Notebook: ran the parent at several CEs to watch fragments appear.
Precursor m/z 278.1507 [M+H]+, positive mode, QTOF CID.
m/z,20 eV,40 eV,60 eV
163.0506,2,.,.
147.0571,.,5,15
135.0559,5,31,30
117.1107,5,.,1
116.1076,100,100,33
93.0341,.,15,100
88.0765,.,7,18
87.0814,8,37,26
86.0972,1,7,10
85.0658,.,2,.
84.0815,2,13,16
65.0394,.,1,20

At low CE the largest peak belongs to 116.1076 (C6H14NO+); by high CE, 93.0341 (C6H5O+) is largest.
FRAGMENTS	147.0571 C8H7N2O+; 135.0559 C7H7N2O+; 116.1076 C6H14NO+; 93.0341 C6H5O+; 88.0765 C4H10NO+; 87.0814 C5H11O+; 86.0972 C5H12N+; 84.0815 C5H10N+
FORMULA	C14H19N3O3
SMILES	CCC(COC)NCc1nc(-c2cccc(O)c2)no1
